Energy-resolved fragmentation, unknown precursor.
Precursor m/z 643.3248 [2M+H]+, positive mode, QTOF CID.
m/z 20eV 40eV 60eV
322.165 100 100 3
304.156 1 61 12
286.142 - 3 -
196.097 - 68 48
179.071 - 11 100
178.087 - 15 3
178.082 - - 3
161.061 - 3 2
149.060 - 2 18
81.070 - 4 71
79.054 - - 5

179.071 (C10H11O3+) becomes the base peak at high energy, while 322.165 (C17H24NO5+) holds that role at low energy.
fragments	322.165 C17H24NO5+, 304.156 C17H22NO4+, 196.097 C10H14NO3+, 179.071 C10H11O3+, 178.087 C10H12NO2+, 149.060 C9H9O2+, 81.070 C6H9+
formula	C17H23NO5
smiles	COc1cc(C(=O)O)ccc1CCNC(=O)C1CCC(O)CC1
